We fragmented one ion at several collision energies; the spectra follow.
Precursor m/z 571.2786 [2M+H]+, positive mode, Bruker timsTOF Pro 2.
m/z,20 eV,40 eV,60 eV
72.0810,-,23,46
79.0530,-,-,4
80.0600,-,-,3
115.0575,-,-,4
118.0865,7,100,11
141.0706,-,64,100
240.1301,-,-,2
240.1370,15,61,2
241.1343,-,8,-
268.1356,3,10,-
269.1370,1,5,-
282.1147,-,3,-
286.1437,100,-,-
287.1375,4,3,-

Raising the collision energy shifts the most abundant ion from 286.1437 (C17H20NO3+) to 141.0706 (C11H9+).
Q: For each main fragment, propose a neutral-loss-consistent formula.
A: 286.1437 C17H20NO3+; 268.1356 C17H18NO2+; 240.1370 C16H18NO+; 141.0706 C11H9+; 118.0865 C5H12NO2+; 72.0810 C4H10N+
Q: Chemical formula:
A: C17H19NO3
Q: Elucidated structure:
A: CC(C)C(NC(=O)Cc1cccc2ccccc12)C(=O)O
